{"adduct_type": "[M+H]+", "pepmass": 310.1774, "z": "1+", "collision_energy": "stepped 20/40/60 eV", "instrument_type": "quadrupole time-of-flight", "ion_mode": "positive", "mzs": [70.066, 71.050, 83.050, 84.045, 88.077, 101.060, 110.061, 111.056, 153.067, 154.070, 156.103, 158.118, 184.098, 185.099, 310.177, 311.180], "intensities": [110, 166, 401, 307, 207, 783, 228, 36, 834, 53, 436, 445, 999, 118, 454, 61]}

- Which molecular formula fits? C15H23N3O4
- Identify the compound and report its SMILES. CCc1noc(C)c1NC(=O)N1CC(C)OC2(CCOC2)C1
